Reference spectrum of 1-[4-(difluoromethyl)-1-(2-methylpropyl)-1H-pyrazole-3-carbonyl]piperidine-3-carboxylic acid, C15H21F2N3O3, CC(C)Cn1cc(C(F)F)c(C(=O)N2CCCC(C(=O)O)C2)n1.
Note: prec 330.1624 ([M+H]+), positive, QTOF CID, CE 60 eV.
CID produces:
[95.025,3]
[98.005,7]
[99.036,3]
[106.041,3]
[107.025,5]
[109.040,5]
[117.058,2]
[122.035,2]
[123.020,14]
[125.015,23]
[127.031,50]
[133.077,3]
[136.051,3]
[145.022,100] C5H3F2N2O+
[159.056,2]
[161.072,2]
[162.067,2]
[173.059,5]
[188.083,5]
[254.094,3] C11H13FN3O3+
